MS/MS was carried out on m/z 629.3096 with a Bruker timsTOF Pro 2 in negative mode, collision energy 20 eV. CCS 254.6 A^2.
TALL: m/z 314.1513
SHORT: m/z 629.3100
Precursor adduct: [2M-H]-. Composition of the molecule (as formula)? C17H21N3O3. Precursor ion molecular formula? C34H41N6O6-. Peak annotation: 314.1513 C17H20N3O3-.
